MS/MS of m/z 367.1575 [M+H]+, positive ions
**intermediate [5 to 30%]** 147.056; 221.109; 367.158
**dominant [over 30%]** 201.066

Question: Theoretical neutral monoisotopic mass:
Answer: 366.1492
Question: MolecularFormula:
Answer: C20H19FN4O2
Question: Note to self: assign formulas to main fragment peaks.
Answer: 221.109 C12H14FN2O+, 201.066 C11H9N2O2+
Question: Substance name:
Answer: N-(5-fluoro-1,2,3,4-tetrahydroisoquinolin-6-yl)-3-(4-oxo-3,4-dihydroquinazolin-3-yl)propanamide
Question: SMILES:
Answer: O=C(CCn1cnc2ccccc2c1=O)Nc1ccc2c(c1F)CCNC2
Question: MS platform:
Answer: Bruker timsTOF Pro 2
Question: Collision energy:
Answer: 20 eV
Question: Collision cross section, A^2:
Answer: 190.3
